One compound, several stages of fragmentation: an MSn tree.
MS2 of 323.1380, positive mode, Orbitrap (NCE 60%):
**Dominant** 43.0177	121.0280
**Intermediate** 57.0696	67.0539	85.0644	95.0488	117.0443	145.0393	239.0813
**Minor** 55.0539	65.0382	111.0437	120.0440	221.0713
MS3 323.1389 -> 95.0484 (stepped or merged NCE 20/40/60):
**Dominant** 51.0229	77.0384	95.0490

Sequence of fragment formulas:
C19H19N2O3+ -(C13H12N2O2)-> C6H7O+
adduct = [M+H]+
formula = C19H18N2O3
smiles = c1(C(=O)Nc2ccccc2C#N)ccc(OCC2CCCO2)cc1
name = N-(2-cyanophenyl)-4-(tetrahydro-2-furanylmethoxy)benzamide
